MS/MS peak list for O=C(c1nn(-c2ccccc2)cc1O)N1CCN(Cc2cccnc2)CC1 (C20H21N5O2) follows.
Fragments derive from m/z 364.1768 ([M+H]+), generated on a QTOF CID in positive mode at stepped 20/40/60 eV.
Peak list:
30-100%:
187.051 [C10H7N2O2+],94.066 [C6H8N+],364.177 [C20H22N5O2+],271.120 [C14H15N4O2+]
5-30%:
178.135 [C10H16N3+],92.050 [C6H6N+],104.050 [C7H6N+],93.058 [C6H7N+]
